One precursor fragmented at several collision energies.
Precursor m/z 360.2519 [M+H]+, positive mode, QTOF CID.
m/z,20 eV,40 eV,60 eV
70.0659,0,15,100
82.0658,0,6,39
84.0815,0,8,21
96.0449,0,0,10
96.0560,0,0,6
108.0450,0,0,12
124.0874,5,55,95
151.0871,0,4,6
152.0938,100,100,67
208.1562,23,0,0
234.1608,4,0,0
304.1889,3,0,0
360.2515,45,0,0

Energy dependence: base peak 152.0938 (C6H10N5+) at low CE -> 70.0659 (C4H8N+) at high CE.
1. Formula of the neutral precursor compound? C18H29N7O
2. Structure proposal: CN(C)Cc1cc(OC2CCN(Cc3nnnn3C(C)(C)C)C2)ccn1
3. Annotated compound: {[4-({1-[(1-tert-butyl-1H-1,2,3,4-tetrazol-5-yl)methyl]pyrrolidin-3-yl}oxy)pyridin-2-yl]methyl}dimethylamine
